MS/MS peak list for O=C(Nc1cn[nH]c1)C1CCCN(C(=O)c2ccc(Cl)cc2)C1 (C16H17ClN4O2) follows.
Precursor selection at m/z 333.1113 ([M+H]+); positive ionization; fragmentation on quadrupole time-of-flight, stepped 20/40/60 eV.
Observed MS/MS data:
dominant (> 30 %): [250.0633 138.9951 111.0000]
intermediate (5–30 %): [333.1115 222.0684]
minor (≤ 5 %): [315.1009 177.1137 75.0233]
Ion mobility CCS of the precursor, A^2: 181.7
